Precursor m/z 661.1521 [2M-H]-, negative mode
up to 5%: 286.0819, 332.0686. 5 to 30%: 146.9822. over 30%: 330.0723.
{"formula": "C15H16ClF2NO3", "groups": "carboxylic acid; amide; benzene ring; aryl fluoride; aryl chloride", "smiles": "C1(CC(=O)O)CCCN(C(=O)c2cc(F)c(F)cc2Cl)CC1", "instrument": "Bruker timsTOF Pro 2", "collision_energy": "20/40/60 eV combined", "ccs": "239.8"}
